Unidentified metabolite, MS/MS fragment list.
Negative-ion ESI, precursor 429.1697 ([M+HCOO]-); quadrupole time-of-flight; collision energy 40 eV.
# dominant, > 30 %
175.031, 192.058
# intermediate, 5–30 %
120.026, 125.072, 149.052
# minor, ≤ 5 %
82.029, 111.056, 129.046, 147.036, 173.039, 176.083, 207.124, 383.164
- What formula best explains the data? C19H21FN6O2
- What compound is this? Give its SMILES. CN1C(=O)CCC(NC(=O)NCc2ccc(C#N)c(F)c2)C1c1ccnn1C
